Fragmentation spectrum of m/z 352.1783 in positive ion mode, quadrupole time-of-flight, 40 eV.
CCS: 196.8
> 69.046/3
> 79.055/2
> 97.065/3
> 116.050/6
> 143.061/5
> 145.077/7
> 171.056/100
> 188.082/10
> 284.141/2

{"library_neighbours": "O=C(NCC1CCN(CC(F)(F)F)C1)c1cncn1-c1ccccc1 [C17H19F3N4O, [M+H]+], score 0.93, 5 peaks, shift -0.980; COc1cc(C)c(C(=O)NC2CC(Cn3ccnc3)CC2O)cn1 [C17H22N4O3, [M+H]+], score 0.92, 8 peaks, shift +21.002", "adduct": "[M+H]+", "neutral_mass": "351.1695", "formula": "C19H21N5O2", "smiles": "O=C(NC1CC(Cn2ccnc2)CC1O)c1ccc(-c2cn[nH]c2)cc1"}
